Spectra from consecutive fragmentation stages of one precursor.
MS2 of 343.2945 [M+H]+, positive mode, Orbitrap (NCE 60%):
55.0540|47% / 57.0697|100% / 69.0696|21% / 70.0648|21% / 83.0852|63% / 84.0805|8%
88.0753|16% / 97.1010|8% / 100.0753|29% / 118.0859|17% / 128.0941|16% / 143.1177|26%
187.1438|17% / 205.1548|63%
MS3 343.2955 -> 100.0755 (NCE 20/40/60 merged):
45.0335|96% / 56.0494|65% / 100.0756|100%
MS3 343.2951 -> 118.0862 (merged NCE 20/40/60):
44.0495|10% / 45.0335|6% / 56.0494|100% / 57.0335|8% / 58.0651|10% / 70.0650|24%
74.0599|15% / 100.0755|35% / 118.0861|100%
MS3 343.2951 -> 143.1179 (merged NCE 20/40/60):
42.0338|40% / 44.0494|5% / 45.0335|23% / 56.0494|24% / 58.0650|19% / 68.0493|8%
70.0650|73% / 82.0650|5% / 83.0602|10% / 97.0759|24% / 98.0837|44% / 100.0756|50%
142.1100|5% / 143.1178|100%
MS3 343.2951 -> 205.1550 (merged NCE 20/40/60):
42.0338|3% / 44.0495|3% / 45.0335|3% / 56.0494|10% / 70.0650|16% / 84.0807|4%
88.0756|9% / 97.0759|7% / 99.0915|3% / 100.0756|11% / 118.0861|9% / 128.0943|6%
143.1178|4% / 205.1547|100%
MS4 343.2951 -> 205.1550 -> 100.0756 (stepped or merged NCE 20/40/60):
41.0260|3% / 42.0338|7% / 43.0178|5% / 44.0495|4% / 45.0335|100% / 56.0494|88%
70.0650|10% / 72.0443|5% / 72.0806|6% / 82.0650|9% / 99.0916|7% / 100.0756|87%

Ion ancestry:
C19H39N2O3+ -(C14H29NO2)-> C5H10NO+
C19H39N2O3+ -(C14H27NO)-> C5H12NO2+
C19H39N2O3+ -(C12H24O2)-> C7H15N2O+
C19H39N2O3+ -(C10H18)-> C9H21N2O3+ -(C4H11NO2)-> C5H10NO+
Q: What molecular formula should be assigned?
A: C19H38N2O3
Q: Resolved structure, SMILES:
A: CC(C)(C)C1CCC(OCC(O)CN2CCN(CCO)CC2)CC1
